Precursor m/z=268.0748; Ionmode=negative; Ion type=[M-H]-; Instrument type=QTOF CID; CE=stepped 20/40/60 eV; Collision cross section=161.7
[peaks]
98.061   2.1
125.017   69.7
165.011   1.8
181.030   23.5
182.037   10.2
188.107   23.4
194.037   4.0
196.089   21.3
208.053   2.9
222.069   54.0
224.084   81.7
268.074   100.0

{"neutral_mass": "269.0819", "precursor_ion": "C13H15ClNO3-", "fragments": "224.084 C12H15ClNO-; 222.069 C12H13ClNO-; 125.017 C7H6Cl-", "neutral_losses": "CO2 (carbon dioxide) to 224.084; CH2O2 (formic acid (or H2O + CO)) to 222.069", "formula": "C13H16ClNO3", "rdbe": "6", "groups": "carboxylic acid; amide; benzene ring; aryl chloride", "smiles": "CCC(C(=O)O)N(C)C(=O)c1cccc(Cl)c1C"}
